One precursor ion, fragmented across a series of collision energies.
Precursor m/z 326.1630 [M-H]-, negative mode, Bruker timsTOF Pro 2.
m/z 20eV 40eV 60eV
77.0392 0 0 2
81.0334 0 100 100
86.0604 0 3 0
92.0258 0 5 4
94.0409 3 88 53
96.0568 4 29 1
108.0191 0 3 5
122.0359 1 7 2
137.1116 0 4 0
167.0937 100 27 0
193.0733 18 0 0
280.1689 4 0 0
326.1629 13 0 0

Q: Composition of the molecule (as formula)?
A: C17H21N5O2
Q: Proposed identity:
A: 2-(3-{[(2,3-dihydro-1H-inden-1-yl)carbamoyl]amino}-1H-pyrazol-1-yl)-N-ethylacetamide
Q: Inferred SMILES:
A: CCNC(=O)Cn1ccc(NC(=O)NC2CCc3ccccc32)n1
